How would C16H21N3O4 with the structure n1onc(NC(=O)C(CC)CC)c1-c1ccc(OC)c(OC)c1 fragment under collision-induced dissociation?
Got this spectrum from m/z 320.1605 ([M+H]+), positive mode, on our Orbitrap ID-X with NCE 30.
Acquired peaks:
41.039;0.06[C3H5+] 43.054;0.12[C3H7+] 71.085;1.00[C5H11+] 163.063;0.84 165.054;0.05 166.062;0.05 175.062;0.04 177.066;0.04[C9H9N2O2+] 191.106;0.13 193.073;0.24 204.077;0.08[C10H10N3O2+] 205.061;0.10[C10H9N2O3+] 222.087;0.15[C10H12N3O3+] 261.123;0.46 275.139;0.30 290.163;0.53
